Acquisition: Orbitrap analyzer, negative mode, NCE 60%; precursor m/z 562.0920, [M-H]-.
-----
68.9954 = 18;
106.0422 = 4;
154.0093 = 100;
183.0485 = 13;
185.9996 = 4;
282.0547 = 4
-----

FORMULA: C25H20F7NO4S
CLASS: Biphenyls and derivatives
GROUPS: amide; sulfone; alcohol; benzene ring; trifluoromethyl; aryl fluoride
SMILES: CCS(=O)(=O)c1ccc(CC(=O)Nc2ccc(-c3ccc(C(O)(C(F)(F)F)C(F)(F)F)cc3F)cc2)cc1
